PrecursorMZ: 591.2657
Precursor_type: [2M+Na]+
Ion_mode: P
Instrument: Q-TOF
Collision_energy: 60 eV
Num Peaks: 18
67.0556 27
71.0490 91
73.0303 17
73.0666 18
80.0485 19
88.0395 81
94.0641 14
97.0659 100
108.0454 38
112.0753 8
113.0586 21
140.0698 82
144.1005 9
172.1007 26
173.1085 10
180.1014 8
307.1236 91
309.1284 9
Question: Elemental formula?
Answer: C13H20N2O5
Question: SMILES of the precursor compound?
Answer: COCc1cc(C(=O)N2CC(OC)CC2COC)no1
